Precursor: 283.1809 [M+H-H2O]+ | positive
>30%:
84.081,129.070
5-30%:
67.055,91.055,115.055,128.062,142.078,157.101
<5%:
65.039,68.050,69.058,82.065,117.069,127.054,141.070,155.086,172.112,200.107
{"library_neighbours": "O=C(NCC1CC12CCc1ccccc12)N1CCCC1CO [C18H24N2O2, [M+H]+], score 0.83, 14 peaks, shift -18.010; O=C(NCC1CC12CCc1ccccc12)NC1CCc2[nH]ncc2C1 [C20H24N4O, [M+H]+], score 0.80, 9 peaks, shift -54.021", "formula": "C18H24N2O2", "fragments": "157.101 C12H13+, 129.070 C10H9+, 115.055 C9H7+, 84.081 C5H10N+, 67.055 C5H7+", "diagnostic_ions": "91.055 = benzyl/tropylium", "smiles": "O=C(NCC(O)C1CC1)NCC1CC12CCc1ccccc12", "instrument": "Bruker timsTOF Pro 2", "collision_energy": "40 eV", "ccs": "164.7"}
